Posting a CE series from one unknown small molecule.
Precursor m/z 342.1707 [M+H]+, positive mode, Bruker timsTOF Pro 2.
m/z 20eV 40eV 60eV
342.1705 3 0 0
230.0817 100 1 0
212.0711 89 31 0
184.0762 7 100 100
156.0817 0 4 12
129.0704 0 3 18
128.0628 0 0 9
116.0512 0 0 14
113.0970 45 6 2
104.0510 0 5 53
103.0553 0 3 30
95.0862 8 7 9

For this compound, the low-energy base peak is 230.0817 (C13H12NO3+) and the high-energy base peak is 184.0762 (C12H10NO+).
1. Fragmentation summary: 230.0817 C13H12NO3+; 212.0711 C13H10NO2+; 184.0762 C12H10NO+; 156.0817 C11H10N+; 116.0512 C8H6N+; 113.0970 C7H13O+; 103.0553 C8H7+
2. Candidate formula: C20H23NO4
3. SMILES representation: CC(OC(=O)c1nc(-c2ccccc2)oc1C1CC1)C1CCOCC1
